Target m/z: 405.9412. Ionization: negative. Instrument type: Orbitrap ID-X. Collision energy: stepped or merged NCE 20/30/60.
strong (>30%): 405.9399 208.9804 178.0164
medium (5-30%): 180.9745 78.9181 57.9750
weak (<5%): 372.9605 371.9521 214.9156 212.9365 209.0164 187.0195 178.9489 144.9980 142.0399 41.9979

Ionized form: [M-H]-. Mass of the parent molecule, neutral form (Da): 406.9495. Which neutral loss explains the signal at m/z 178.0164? C8H5BrOS. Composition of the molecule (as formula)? C16H11BrClN3OS. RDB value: 12. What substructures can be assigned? ketone, thioether, benzene ring, aryl chloride, aryl bromide. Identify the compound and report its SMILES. O=C(CSc1n[nH]c(-c2ccccc2Cl)n1)c1ccc(Br)cc1.
